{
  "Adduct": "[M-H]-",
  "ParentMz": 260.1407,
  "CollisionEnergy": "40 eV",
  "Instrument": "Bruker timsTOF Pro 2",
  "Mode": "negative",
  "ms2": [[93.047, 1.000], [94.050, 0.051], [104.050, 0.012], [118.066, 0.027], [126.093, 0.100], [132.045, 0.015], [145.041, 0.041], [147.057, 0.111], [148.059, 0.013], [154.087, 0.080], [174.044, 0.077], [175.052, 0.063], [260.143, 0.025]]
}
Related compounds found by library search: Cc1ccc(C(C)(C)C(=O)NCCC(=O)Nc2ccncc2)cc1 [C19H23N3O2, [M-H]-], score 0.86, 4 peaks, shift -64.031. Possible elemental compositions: C14H19N3O2 (+1.0 ppm), C7H19N9S (-1.7 ppm), C11H20FN3O3 (-3.4 ppm), C9H19F4N3O (+5.9 ppm), C7H16FN9O (+6.9 ppm); 8 CHNOPSFCl formulas within 10 ppm. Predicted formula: C14H19N3O2. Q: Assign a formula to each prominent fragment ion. 174.044 C9H6N2O2-; 154.087 C8H12NO2-; 147.057 C8H7N2O-; 126.093 C7H12NO-; 93.047 C5H5N2-. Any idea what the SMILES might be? C1(C(=O)Nc2ccncc2)CC(=O)N(CC(C)C)C1.
